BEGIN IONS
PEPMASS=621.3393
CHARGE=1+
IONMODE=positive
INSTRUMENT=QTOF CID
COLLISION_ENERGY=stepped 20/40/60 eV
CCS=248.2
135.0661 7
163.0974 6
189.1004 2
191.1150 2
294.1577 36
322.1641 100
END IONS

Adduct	[2M+Na]+
Formula	C16H21N5O
Smiles	O=C(CCCn1nnc(-c2ccccc2)n1)NCC1CCC1
